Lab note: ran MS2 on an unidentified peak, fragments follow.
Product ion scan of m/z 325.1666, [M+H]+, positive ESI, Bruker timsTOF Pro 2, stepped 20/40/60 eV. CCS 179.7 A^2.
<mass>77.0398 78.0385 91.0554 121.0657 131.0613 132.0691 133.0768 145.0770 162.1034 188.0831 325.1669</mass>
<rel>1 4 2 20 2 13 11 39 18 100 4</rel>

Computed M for [M+H]+: 325.1666 - 1.0073 = 324.1593
Accurate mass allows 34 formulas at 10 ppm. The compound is C18H20N4O2 (+2.2 ppm, 11 rings plus double bonds).
Formulas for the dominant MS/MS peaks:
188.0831 C10H10N3O+, loss of C8H11NO
162.1034 C9H12N3+, loss of C9H9NO2
145.0770 C9H9N2+, loss of C9H12N2O2
133.0768 C8H9N2+, loss of C10H12N2O2
132.0691 C8H8N2+, loss of C10H13N2O2
121.0657 C8H9O+, loss of C10H12N4O; methoxybenzyl
Substructures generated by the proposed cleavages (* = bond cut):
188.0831 *C(=O)NCCc1cn2ccccc2n1
162.1034 *NCCc1cn2ccccc2n1
145.0770 *CCc1cn2ccccc2n1
133.0768 *Cc1cn2ccccc2n1
Everything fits COc1ccc(CNC(=O)NCCc2cn3ccccc3n2)cc1, a C18H20N4O2 molecule.
